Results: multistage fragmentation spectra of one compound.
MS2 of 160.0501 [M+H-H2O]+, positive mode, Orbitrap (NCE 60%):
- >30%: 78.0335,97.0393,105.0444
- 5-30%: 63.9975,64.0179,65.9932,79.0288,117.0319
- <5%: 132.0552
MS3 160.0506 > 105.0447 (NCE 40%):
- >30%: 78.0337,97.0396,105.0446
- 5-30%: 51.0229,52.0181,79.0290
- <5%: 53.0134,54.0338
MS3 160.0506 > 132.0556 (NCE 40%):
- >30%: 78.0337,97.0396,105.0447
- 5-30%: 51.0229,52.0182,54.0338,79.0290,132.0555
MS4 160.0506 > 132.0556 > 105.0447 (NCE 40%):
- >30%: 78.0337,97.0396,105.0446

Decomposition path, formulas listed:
C8H6N3O+ -(C2HNO)-> C6H5N2+
C8H6N3O+ -(CO)-> C7H6N3+ -(CHN)-> C6H5N2+
Which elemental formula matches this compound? C8H7N3O2. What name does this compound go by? 2-methylpyrazolo[1,5-a]pyrimidine-3-carboxylic acid. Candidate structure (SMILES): Cc1nn2cccnc2c1C(=O)O.
